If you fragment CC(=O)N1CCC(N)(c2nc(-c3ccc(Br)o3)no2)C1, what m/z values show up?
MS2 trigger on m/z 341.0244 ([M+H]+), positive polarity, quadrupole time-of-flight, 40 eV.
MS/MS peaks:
(85.0770, 1.000)
(93.0464, 0.022)
(94.0296, 0.023)
(109.0507, 0.023)
(109.0751, 0.064)
(120.0458, 0.026)
(127.0869, 0.236)
(130.0670, 0.022)
(136.0284, 0.028)
(158.9567, 0.066)
(178.0581, 0.033)
(184.9346, 0.073)
